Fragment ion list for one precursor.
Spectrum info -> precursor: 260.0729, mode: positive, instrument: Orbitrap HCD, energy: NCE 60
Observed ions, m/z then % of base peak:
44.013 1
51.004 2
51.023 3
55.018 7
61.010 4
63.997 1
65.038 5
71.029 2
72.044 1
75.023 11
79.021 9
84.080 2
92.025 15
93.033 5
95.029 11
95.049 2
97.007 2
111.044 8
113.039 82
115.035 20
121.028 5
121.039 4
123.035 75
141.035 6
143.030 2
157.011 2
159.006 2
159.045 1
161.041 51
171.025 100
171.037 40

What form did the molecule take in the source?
[M+H]+
Which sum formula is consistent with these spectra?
C11H11F2NO4
Structure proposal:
O=C(O)CCNC(=O)c1cccc(OC(F)F)c1
